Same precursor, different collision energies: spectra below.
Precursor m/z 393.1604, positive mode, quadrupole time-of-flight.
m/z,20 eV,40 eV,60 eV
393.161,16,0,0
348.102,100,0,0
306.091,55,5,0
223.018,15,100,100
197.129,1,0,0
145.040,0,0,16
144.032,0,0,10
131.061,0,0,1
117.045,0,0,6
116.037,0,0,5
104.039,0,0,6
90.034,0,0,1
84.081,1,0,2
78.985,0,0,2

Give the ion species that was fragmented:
[M+H]+
Can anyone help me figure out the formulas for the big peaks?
348.102 C16H18N3O4S+, 306.091 C14H16N3O3S+, 145.040 C8H5N2O+
Molecular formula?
C18H24N4O4S
Report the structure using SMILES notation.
CCNC(=O)CC1CCCCN1C(=O)c1nc(S(C)(=O)=O)n2ccccc12
